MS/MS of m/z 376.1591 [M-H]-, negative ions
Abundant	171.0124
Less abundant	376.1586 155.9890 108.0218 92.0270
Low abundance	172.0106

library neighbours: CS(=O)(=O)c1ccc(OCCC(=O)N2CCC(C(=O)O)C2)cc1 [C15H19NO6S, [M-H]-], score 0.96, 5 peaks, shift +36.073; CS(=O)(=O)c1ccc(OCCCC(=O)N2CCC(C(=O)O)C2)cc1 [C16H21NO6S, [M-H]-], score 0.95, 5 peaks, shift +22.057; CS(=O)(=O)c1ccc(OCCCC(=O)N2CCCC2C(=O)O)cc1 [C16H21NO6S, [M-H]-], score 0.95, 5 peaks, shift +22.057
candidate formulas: C18H21F2N5O2 (+0.1 ppm), C20H27NO4S (+0.8 ppm), C14H29F2NO6S (-5.3 ppm); 75 CHNOPSFCl formulas within 10 ppm
formula: C20H27NO4S
fragments: 171.0124 C7H7O3S-, 155.9890 C6H4O3S-, 92.0270 C6H4O-
rdbe: 8
smiles: CC(Oc1ccc(S(C)(=O)=O)cc1)C(=O)NC12CC3CC(CC(C3)C1)C2
name: N-(adamantan-1-yl)-2-(4-methanesulfonylphenoxy)propanamide
instrument: Bruker timsTOF Pro 2
collision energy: stepped 20/40/60 eV
ccs: 194.2
